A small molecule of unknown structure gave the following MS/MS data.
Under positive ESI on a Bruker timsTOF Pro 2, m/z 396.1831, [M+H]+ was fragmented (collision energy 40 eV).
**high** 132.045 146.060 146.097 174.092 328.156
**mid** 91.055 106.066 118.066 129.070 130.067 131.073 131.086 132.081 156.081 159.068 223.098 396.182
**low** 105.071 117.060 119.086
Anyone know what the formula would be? C24H21N5O. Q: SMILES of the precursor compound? O=C(Nc1cccc(CNc2nc(-c3ccncc3)nc3ccccc23)c1)C1CC1.
